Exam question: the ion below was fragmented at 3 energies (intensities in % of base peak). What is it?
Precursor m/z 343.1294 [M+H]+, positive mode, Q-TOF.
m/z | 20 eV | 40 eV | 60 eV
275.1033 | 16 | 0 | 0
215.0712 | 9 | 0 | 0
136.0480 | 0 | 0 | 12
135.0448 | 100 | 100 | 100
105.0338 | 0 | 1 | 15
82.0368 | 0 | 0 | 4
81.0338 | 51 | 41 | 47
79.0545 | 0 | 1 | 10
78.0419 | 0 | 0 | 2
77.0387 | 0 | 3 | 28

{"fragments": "275.1033 C14H15N2O4+; 135.0448 C8H7O2+; 105.0338 C7H5O+; 81.0338 C5H5O+; 79.0545 C6H7+; 77.0387 C6H5+", "formula": "C18H18N2O5", "name": "N-[(1,3-dioxaindan-5-yl)methyl]-1-[(furan-2-yl)methyl]-5-oxopyrrolidine-3-carboxamide", "smiles": "O1COc2cc(CNC(=O)C3CC(=O)N(Cc4ccco4)C3)ccc21"}
